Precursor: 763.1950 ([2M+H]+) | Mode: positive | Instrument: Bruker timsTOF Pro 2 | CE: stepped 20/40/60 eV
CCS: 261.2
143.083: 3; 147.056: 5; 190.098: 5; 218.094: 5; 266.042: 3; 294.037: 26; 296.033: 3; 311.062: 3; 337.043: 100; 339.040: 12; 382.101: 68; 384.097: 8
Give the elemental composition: C15H19N5O3S2
Assigned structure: CCNC(=O)NC(=O)C(C)Sc1nnc(Nc2ccccc2OC)s1
What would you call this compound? 3-ethyl-1-[2-({5-[(2-methoxyphenyl)amino]-1,3,4-thiadiazol-2-yl}sulfanyl)propanoyl]urea
